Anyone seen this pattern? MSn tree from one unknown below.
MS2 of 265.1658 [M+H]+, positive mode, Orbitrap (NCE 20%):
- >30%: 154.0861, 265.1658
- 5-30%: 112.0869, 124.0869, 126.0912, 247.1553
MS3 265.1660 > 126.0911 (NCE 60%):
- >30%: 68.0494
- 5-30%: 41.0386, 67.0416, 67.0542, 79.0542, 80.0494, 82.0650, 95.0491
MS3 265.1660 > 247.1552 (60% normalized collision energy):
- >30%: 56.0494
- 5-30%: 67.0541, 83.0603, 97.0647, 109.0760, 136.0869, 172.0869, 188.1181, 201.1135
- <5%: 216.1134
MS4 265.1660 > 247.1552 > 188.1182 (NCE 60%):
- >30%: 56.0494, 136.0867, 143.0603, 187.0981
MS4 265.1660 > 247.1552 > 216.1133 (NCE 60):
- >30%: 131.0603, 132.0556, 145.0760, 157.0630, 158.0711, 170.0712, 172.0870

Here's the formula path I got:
C13H21N4O2+ -(C6H9N3O)-> C7H12NO+
C13H21N4O2+ -(H2O)-> C13H19N4O+ -(C2H5NO)-> C11H14N3+
C13H21N4O2+ -(H2O)-> C13H19N4O+ -(CH5N)-> C12H14N3O+
Formula: C13H20N4O2
Name: rac-(3aR,7aR)-N-(1,5-dimethyl-1H-pyrazol-4-yl)-octahydropyrano[3,4-c]pyrrole-3a-carboxamide
Smiles: Cc1c(NC(=O)C23CNCC2CCOC3)cnn1C
